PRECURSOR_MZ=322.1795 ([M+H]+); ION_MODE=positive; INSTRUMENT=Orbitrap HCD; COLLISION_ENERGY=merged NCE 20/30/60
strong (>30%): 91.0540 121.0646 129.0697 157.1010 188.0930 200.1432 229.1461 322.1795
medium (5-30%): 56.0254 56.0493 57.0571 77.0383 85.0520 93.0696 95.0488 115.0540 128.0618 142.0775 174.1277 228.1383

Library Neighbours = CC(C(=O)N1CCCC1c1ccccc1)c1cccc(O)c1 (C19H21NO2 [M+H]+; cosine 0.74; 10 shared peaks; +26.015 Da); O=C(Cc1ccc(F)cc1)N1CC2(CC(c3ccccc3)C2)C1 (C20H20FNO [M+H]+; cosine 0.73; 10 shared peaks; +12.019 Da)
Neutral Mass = 321.1729
Formula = C21H23NO2
Fragments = 229.1461 C15H19NO+, 200.1432 C14H18N+, 174.1277 C12H16N+, 157.1010 C12H13+, 129.0697 C10H9+, 121.0646 C8H9O+, 93.0696 C7H9+, 91.0540 C7H7+
Diagnostic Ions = 91.0540 = benzyl/tropylium
Groups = amide; benzene ring
Smiles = C12(CC(c3ccccc3)C1)CN(C(=O)C(C)Oc1ccccc1)C2
